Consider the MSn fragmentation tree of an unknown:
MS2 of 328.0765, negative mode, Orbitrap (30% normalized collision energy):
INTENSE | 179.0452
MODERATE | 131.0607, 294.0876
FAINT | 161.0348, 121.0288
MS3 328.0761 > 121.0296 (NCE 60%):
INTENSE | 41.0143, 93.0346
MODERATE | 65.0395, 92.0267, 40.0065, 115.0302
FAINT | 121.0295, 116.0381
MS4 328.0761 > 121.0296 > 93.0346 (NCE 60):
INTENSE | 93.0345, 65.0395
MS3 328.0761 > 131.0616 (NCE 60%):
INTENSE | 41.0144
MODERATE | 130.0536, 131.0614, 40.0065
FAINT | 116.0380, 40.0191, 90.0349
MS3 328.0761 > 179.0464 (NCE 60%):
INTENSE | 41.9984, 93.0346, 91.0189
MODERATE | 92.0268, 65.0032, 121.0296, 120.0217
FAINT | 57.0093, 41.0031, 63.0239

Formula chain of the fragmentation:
C16H14N3O3S- -(C9H9N3OS)-> C7H5O2- -(CO)-> C6H5O-
C16H14N3O3S- -(C8H7NS)-> C8H7N2O3-
Adduct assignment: [M-H]-. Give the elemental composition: C16H15N3O3S. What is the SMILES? Cc1cccc(NC(=S)NNC(=O)c2ccc3c(c2)OCO3)c1.
